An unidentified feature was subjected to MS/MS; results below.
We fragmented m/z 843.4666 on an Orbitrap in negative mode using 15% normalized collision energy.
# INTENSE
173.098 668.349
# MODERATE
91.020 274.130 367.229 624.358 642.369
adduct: [M-H]-
formula: C43H65FN6O10
rdbe: 14
groups: lactone, ketone, alcohol, methoxy, tertiary amine, aniline nitrogen, carbamate
smiles: C1(=O)C(C)CC(C)(OC)C(OC2OC(C)CC(N(C)C)C2O)C(C)C(=O)C(C)(F)C(=O)OC(CC)C2(C)OC(=O)N(CCCCn3cc(-c4cccc(N)c4)nn3)C2C1C
name: Solithromycin
